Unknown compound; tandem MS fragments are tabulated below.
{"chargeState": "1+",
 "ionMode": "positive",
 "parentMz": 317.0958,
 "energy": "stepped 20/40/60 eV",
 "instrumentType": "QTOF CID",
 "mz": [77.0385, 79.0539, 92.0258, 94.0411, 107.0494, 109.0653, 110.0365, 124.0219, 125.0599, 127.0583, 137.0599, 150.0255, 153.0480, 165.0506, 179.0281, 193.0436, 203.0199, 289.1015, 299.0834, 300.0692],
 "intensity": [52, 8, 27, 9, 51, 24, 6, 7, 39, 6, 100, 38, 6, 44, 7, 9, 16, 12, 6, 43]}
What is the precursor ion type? [M+H]+
Exact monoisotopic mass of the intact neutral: 316.0882
Precursor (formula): C16H17N2O3S+
Major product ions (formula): 300.0692 C16H14NO3S+, 165.0506 C8H9N2S+, 150.0255 C7H6N2S+, 137.0599 C8H9O2+, 125.0599 C7H9O2+, 107.0494 C7H7O+, 92.0258 C6H4O+, 77.0385 C6H5+
Give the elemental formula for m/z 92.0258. C6H4O+
Characteristic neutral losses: H3N (ammonia) to 300.0692
Which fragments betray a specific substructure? 77.0385 = phenyl
Composition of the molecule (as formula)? C16H16N2O3S
double_bond_equivalents: 10
Functional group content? amide, methoxy, nitrile, benzene ring, thiophene
Q: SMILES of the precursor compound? CCc1cc(C#N)c(NC(=O)COc2cccc(OC)c2)s1
